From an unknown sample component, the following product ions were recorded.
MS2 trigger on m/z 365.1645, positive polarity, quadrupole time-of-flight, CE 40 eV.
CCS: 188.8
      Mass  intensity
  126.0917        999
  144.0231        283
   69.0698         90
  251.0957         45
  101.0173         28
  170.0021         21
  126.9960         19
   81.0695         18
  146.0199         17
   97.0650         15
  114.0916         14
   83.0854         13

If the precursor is [M+H]+, then M = 365.1645 - 1.0073 = 364.1572 Da.
There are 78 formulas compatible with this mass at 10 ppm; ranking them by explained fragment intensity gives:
C17H24N4O3S +0.9 ppm, 100%
C15H26FN2O5P +2.4 ppm, 100%
C11H25N8O2PS +3.7 ppm, 99%
C10H21FN10O2S +5.1 ppm, 99%
C19H25ClN2O3 +5.1 ppm, 97%
No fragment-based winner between C17H24N4O3S and C15H26FN2O5P; C17H24N4O3S is assigned (+0.9 ppm, RDBE 8).
Top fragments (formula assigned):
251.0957 C11H15N4OS+, loss of C6H10O2
144.0231 C4H6N3OS+, loss of C13H19NO2
126.0917 C7H12NO+, loss of C10H13N3O2S
69.0698 C5H9+, loss of C12H16N4O3S
The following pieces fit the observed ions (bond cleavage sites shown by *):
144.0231 *Nc1ncc(C(N)=O)s1
69.0698 *C1CCCC1
Candidate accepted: C1CCC(C(=O)NC2CCC(C(=O)Nc3ncc(C(N)=O)s3)CC2)C1, C17H24N4O3S.
